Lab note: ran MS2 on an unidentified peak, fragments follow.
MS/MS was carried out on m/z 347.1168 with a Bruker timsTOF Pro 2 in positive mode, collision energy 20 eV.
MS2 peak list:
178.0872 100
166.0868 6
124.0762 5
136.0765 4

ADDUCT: [M+H]+
FORMULA: C18H19ClN2O3
GROUPS: amide; methoxy; benzene ring; aryl chloride
SMILES: Clc1cccc(C(=O)NCc2ccc(OC)c(NC(C)=O)c2)c1C
